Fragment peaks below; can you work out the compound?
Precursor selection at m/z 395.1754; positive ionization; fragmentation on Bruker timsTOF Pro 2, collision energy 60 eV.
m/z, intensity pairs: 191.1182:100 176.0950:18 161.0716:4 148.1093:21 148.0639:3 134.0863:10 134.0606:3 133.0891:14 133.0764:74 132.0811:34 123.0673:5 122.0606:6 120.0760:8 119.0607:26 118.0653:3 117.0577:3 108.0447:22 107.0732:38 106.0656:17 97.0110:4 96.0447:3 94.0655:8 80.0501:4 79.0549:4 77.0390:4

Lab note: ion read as [M+H]+, so M = 395.1754 - 1.0073 = 394.1681 Da.
formula_candidates=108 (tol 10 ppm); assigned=C18H26N4O4S; error=+1.6 ppm; rdbe=8
How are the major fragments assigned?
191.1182 C11H15N2O+, loss of C7H12N2O3S
176.0950 C10H12N2O+, loss of C8H15N2O3S
133.0891 C9H11N+, loss of C9H16N3O4S
133.0764 C8H9N2+, loss of C10H18N2O4S
132.0811 C9H10N+, loss of C9H17N3O4S
119.0607 C7H7N2+, loss of C11H20N2O4S
108.0447 C6H6NO+, loss of C12H21N3O3S
107.0732 C7H9N+, loss of C11H18N3O4S
106.0656 C7H8N+, loss of C11H19N3O4S
For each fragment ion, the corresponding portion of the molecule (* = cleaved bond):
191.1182 *C(=O)NCc1cnccc1C(C)(C)C
133.0891 *c1cnccc1C(C)(C)C
132.0811 *c1cnccc1C(C)(C)C
Structure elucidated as CC(C)(C)c1ccncc1CNC(=O)N1CC2(C1)C(C(N)=O)CCS2(=O)=O; its formula is C18H26N4O4S.
